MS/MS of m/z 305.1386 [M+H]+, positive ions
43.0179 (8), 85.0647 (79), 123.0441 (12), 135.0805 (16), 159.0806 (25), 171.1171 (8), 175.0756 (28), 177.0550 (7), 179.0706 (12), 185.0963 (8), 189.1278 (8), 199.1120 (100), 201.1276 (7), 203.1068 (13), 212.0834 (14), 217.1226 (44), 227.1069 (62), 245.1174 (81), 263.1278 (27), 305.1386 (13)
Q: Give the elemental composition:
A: C17H20O5
Q: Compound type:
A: Organoheterocyclic compounds > Naphthofurans
Q: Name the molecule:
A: 1,10-Epoxydecompositin
Q: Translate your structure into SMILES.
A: CC(=O)OC1c2c(C)coc2C(=O)C23OC2CCC(C)C13C
Q: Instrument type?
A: Orbitrap ID-X
Q: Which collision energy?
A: NCE 20
